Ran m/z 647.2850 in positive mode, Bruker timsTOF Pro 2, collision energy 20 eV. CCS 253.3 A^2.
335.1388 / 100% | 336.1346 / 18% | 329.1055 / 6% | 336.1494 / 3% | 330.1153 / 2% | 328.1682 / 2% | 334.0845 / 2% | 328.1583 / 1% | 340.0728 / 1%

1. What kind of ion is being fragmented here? [2M+Na]+
2. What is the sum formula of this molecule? C18H20N2O3
3. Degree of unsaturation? 10
